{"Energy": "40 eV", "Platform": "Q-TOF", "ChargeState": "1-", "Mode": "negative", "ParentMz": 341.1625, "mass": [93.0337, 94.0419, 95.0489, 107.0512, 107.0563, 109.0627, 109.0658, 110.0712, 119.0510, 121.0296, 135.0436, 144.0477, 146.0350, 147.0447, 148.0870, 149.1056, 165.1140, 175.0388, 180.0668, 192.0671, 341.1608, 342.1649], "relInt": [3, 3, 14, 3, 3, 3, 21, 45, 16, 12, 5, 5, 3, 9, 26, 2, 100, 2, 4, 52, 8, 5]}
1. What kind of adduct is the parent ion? [M-H]-
2. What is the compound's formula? C18H22N4O3
3. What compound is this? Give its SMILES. CCc1nnc2n1CC(NC(=O)CCc1ccc3c(c1)OCO3)CC2
4. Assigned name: 3-(1,3-dioxaindan-5-yl)-N-{3-ethyl-5H,6H,7H,8H-[1,2,4]triazolo[4,3-a]pyridin-6-yl}propanamide
